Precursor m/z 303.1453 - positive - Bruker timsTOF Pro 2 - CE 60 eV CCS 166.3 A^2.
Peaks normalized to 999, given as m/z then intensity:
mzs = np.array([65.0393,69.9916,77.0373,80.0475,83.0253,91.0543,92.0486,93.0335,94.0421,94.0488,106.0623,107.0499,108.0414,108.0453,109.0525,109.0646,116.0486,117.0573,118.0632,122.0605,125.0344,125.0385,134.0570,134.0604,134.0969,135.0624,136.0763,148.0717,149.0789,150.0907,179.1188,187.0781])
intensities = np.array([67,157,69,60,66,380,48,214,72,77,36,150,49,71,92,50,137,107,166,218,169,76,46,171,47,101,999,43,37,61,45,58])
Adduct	[M+H]+
Formula	C15H18N4O3
Smiles	Cc1cc(NC(=O)N2CCN(c3cccc(O)c3)CC2)no1
